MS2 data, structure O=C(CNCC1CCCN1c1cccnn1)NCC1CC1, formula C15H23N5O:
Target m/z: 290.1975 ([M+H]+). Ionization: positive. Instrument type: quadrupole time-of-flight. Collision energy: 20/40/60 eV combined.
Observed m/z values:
mass | Rel. Int. | assignment
290.198 | 18 | C15H24N5O+
162.103 | 100 | C9H12N3+
134.072 | 7 | C7H8N3+
120.056 | 14 | C6H6N3+
108.056 | 5 | C5H6N3+
